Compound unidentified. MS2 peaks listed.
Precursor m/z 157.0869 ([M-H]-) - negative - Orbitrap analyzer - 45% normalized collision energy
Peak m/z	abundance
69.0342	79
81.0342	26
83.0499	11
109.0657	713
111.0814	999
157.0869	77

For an [M-H]- ion, the uncharged species has mass 157.0869 + 1.0073 = 158.0942 Da.
Unambiguously C8H14O3: the only formula within 5 ppm (-0.7 ppm, RDBE 2).
Key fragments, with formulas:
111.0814 C7H11O-, loss of formic acid (or H2O + CO) (CH2O2)
109.0657 C7H9O-, loss of CH4O2
69.0342 C4H5O-, loss of C4H8O2
The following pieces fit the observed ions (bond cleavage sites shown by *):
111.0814 *C1(O)CCC(C)CC1
Note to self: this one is CC1CCC(O)(C(=O)O)CC1, C8H14O3.
